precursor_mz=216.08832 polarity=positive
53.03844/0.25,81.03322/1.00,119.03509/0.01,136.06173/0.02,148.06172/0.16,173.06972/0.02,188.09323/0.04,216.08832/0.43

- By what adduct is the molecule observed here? [M+H]+
- Neutral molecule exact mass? 215.0807
- Give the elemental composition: C10H9N5O
- For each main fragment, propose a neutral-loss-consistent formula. 148.06172 C6H6N5+; 81.03322 C5H5O+; 53.03844 C4H5+
- Total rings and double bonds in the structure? 9
- NP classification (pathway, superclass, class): Alkaloids > Pseudoalkaloids
- Please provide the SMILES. c1coc(CNc2ncnc3nc[nH]c23)c1
- What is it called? kinetin
- List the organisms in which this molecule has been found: Oryza sativa, Cocos nucifera
- MS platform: Orbitrap ID-X
- Which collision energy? stepped or merged NCE 20/30/60
